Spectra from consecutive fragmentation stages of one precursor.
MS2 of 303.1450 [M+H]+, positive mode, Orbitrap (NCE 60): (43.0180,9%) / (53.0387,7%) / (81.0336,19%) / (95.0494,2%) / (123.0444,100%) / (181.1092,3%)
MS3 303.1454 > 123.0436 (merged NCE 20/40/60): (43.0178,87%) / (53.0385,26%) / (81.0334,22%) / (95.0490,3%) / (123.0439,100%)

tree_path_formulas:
C15H19N4O3+ -(C8H12N4O)-> C7H7O2+
1. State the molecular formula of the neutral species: C15H18N4O3
2. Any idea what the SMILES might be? N1C(=O)C(C)Cc2c(NC(=O)c3cc(C)oc3C)nn(C)c21
